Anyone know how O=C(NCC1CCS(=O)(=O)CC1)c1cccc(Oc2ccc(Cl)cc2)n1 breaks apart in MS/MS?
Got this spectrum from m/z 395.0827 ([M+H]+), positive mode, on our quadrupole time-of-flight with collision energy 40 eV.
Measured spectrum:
Ion m/z:
81.0704; 83.0860; 147.0472; 169.0516; 176.0260; 204.0214; 222.0320; 231.0327
norm. int.:
17.3; 2.3; 21.2; 4.4; 4.7; 100.0; 9.8; 3.2
assignment:
C6H9+; C6H11+; C6H11O2S+; -; C10H7ClN+; C11H7ClNO+; -; C12H8ClN2O+
Ion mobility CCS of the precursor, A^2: 196.6
